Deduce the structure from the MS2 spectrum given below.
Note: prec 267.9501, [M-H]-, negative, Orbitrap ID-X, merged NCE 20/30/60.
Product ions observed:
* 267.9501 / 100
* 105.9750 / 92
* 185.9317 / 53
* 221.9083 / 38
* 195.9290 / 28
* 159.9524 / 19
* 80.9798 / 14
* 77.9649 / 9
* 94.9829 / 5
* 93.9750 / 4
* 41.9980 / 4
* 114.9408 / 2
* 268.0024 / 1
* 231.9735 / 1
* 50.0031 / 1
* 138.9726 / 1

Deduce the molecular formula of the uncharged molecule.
C7H8ClNO4S2
Connectivity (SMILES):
CCOC(=O)NS(=O)(=O)c1ccc(Cl)s1
